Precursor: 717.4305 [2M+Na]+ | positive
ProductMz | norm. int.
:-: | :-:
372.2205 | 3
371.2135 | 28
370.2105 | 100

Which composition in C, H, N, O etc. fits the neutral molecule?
C19H29N3O3
Ring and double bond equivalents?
7
Instrument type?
Bruker timsTOF Pro 2
Which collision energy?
40 eV
Collision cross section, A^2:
259.1
